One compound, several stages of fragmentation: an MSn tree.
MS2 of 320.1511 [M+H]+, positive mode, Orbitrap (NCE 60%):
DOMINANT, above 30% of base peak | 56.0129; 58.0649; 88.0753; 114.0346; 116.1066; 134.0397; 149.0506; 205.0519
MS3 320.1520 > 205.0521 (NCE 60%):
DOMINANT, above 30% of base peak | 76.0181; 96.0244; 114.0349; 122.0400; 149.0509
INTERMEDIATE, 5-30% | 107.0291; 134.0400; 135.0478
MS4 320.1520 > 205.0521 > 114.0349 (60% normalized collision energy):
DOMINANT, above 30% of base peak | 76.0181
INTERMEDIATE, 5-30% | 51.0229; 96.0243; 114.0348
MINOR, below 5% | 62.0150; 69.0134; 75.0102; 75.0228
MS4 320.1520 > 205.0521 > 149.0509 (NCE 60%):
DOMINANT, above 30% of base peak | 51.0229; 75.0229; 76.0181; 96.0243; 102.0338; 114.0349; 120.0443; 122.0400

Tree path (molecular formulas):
C15H19FN5O2+ -(C6H13NO)-> C9H6FN4O+ -(CN2O)-> C8H6FN2+
1. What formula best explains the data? C15H18FN5O2
2. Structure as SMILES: CC1COCCCN1C(=O)Nc1ccn(-c2ncccc2F)n1
